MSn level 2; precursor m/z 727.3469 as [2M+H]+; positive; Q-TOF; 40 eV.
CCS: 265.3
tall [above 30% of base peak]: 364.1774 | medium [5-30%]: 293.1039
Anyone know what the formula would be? C20H21N5O2
Q: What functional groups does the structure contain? amide; benzene ring; pyridine; pyrrolidine; pyrazole
Identified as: 1,3-dimethyl-N-[3-(pyrrolidine-1-carbonyl)phenyl]-1H-pyrazolo[3,4-b]pyridine-5-carboxamide
Putative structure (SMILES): Cc1nn(C)c2ncc(C(=O)Nc3cccc(C(=O)N4CCCC4)c3)cc12
